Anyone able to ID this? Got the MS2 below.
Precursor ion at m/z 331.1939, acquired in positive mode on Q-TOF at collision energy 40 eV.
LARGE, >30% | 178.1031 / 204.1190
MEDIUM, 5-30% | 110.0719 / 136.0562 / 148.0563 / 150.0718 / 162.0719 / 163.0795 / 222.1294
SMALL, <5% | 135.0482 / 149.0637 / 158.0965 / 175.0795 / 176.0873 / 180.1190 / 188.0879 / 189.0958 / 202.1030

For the [M+H]+ case the neutral comes to 331.1939 - 1.0073 = 330.1866 Da.
Exam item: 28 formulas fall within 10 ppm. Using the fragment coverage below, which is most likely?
C17H30O4S +0.4 ppm, 95%
C18H23FN4O +3.1 ppm, 100%
C11H20F2N10 +7.8 ppm, 100%
The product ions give C18H23FN4O and C11H20F2N10 the same support; formula: C18H23FN4O (+3.1 ppm, RDBE 9).
Product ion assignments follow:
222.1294 C13H17FNO+, loss of C5H7N3
204.1190 C13H15FN+, loss of C5H9N3O
178.1031 C11H13FN+, loss of C7H11N3O
162.0719 C10H9FN+, loss of C8H15N3O
150.0718 C9H9FN+, loss of C9H15N3O
Structural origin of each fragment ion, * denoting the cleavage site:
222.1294 *C(C)c1cc(F)ccc1N1CCC(O)CC1
204.1190 *C1CCN(c2ccc(F)cc2C(*)C)CC1
178.1031 *c1cc(F)ccc1N1CCC(*)CC1
Annotated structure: 1-(4-fluoro-2-{1-[(2-methylpyrimidin-4-yl)amino]ethyl}phenyl)piperidin-4-ol (C18H23FN4O), C1CN(c2ccc(F)cc2C(C)Nc2ccnc(C)n2)CCC1O
